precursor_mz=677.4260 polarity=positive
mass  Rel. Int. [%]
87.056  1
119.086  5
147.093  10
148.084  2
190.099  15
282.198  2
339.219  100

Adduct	[2M+H]+
Neutral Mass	338.2107
Formula	C20H26N4O
Fragments	339.219 C20H27N4O+, 190.099 C10H12N3O+, 147.093 C9H11N2+, 119.086 C9H11+
Rdbe	10
Smiles	Cc1ncc2c(n1)CCCC2NC(=O)N(C)Cc1c(C)cccc1C
Instrument	Bruker timsTOF Pro 2
Collision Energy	stepped 20/40/60 eV
Ccs	246.9
